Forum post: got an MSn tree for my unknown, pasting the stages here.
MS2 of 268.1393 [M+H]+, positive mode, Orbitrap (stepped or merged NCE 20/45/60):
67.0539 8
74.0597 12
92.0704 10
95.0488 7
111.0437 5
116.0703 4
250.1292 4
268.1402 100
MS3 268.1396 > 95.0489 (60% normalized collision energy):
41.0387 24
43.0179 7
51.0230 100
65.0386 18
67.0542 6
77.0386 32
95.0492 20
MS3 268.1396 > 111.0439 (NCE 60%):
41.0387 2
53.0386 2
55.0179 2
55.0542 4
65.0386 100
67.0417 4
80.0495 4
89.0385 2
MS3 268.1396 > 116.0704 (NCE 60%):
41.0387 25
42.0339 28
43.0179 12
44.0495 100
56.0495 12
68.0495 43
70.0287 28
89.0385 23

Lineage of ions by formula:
C10H22NO7+ -(C4H15NO5)-> C6H7O2+
C10H22NO7+ -(C5H12O5)-> C5H10NO2+
- Top-ranked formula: C10H21NO7
- What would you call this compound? voglibose
- Candidate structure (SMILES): OCC(CO)NC1CC(O)(CO)C(O)C(O)C1O
